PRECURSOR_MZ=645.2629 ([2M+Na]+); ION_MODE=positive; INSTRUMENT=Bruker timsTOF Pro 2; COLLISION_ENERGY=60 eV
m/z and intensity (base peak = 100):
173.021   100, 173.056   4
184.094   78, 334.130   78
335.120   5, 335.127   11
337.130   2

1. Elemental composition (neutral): C15H21NO6
2. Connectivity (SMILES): COc1cccc(C(=O)NCC2(OCCO)CCOC2)c1O
